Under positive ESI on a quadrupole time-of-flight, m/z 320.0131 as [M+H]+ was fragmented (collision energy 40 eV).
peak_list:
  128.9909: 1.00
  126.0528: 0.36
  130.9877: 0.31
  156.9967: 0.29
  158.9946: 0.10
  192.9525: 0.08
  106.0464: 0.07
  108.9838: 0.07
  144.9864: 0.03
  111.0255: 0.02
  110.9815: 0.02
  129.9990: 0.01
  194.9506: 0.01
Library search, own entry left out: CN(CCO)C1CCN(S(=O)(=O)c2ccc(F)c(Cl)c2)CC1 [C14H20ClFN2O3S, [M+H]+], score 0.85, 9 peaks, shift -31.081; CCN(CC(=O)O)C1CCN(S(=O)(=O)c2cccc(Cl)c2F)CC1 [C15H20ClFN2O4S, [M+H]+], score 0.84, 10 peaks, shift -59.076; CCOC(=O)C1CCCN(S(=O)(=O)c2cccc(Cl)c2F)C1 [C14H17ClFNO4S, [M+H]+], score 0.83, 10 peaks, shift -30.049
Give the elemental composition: C10H10ClF4NO2S
Present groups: sulfonamide, benzene ring, trifluoromethyl, aryl fluoride, aryl chloride
What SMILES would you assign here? CN(CCC(F)(F)F)S(=O)(=O)c1cc(F)ccc1Cl
